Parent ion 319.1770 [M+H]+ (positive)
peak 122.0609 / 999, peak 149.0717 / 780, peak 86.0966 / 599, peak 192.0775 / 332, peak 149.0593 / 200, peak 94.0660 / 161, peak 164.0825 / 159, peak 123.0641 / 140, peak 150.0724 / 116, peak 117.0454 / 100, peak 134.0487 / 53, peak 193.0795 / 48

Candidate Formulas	C16H22N4O3 (+1.7 ppm), C13H23FN4O4 (-1.9 ppm), C13H26ClF3N2O (+3.6 ppm), C15H26O7 (+5.9 ppm), C14H21F3N4O (+9.4 ppm); 23 CHNOPSFCl formulas within 10 ppm
Formula	C16H22N4O3
Fragments	192.0775 C9H10N3O2+, 149.0717 C8H9N2O+, 122.0609 C7H8NO+, 94.0660 C6H8N+, 86.0966 C5H12N+
Smiles	COc1ccc(Cc2noc(C(CC(C)C)NC(C)=O)n2)cn1
Instrument	Bruker timsTOF Pro 2
Collision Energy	40 eV
Ccs	179.0
